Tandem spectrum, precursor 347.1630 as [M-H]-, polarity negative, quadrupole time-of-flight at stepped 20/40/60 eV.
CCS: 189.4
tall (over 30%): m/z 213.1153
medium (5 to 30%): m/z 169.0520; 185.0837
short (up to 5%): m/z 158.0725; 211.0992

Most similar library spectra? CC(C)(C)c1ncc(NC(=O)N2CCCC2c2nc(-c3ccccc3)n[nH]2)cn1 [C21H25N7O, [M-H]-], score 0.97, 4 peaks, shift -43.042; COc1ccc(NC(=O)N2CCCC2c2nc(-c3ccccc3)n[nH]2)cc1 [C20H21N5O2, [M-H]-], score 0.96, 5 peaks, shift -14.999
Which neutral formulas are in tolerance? C19H20N6O (+1.2 ppm), C15H25FN2O6 (+1.8 ppm), C8H23ClF2N10O (-2.9 ppm), C9H26F2N8S2 (+3.7 ppm), C11H21FN8O4 (+9.5 ppm); 54 CHNOPSFCl formulas within 10 ppm
What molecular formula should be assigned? C19H20N6O
Give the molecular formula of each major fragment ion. 213.1153 C12H13N4-; 185.0837 C10H9N4-; 169.0520 C9H5N4-
Contained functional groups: urea, benzene ring, pyridine, pyrrolidine
Compound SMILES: Cc1cc(NC(=O)N2CCCC2c2nc(-c3ccccc3)n[nH]2)ccn1
Name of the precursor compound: N-(2-methylpyridin-4-yl)-2-(3-phenyl-1H-1,2,4-triazol-5-yl)pyrrolidine-1-carboxamide
